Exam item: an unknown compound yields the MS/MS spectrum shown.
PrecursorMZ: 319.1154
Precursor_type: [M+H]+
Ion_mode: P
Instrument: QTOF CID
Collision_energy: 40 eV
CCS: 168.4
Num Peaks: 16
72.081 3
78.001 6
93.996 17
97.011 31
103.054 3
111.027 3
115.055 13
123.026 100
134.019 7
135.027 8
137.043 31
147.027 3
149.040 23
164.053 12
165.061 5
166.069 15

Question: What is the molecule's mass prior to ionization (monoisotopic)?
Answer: 318.1072
Question: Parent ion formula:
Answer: C13H23N2O3S2+
Question: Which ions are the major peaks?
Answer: 137.043 C8H9S+; 123.026 C7H7S+; 97.011 C5H5S+
Question: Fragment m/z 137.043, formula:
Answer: C8H9S+
Question: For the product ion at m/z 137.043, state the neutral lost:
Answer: C5H14N2O3S
Question: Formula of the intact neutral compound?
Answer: C13H22N2O3S2
Question: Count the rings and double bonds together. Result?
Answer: 4
Question: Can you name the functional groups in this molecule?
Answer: alcohol; sulfonamide; pyrrolidine; thiophene
Question: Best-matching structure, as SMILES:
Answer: CC(C)N(C)S(=O)(=O)N1CC(CO)C(c2ccsc2)C1
